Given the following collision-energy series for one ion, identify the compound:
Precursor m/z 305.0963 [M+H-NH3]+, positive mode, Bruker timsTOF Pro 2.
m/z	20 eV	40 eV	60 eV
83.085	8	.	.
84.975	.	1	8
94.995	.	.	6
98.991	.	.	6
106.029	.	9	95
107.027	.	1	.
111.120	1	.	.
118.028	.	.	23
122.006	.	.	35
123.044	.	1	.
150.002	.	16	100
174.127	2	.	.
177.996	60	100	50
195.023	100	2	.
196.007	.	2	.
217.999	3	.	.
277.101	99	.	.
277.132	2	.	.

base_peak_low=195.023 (C8H7N2O2S+); base_peak_high=150.002 (C7H4NOS+)
Formula: C15H19N3O3S
Smiles: CCC(NC(=O)c1csc(-c2ccoc2)n1)(C(N)=O)C(C)C
